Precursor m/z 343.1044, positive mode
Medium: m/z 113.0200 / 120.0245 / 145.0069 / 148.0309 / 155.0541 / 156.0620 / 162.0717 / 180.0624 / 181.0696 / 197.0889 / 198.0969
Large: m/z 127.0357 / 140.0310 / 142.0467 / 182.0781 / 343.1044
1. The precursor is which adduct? [M+H]+
2. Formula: C14H16F2N4O2S
3. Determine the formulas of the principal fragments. 182.0781 C10H10F2N+; 180.0624 C10H8F2N+; 142.0467 C7H6F2N+; 140.0310 C7H4F2N+; 127.0357 C7H5F2+
4. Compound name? N-[1-(2,4-difluorophenyl)pyrrolidin-3-yl]-1-methyl-1H-pyrazole-4-sulfonamide
5. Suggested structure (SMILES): Cn1cc(S(=O)(=O)NC2CCN(c3ccc(F)cc3F)C2)cn1
6. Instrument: Bruker timsTOF Pro 2
7. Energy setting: stepped 20/40/60 eV
8. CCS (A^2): 172.2
